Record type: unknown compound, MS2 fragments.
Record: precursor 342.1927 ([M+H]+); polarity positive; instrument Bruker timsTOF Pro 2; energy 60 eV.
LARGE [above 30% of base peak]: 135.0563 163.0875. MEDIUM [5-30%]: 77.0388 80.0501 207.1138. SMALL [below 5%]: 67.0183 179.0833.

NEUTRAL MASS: 341.1852
FORMULA: C18H23N5O2
RDBE: 10
SMILES: c1(C(=O)N2CCc3ncncc3C2)nn(CC)c2c1CC(C)OC2C
